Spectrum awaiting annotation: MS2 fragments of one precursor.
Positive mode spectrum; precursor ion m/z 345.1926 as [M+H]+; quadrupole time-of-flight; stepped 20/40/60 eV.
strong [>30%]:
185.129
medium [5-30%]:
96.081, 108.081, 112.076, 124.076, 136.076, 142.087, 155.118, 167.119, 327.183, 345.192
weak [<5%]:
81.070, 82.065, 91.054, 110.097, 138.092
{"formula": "C18H24N4O3", "smiles": "CNC(=O)CC1(O)CCCN(Cc2nc(Cc3ccccc3)no2)C1", "name": "2-{1-[(3-benzyl-1,2,4-oxadiazol-5-yl)methyl]-3-hydroxypiperidin-3-yl}-N-methylacetamide"}
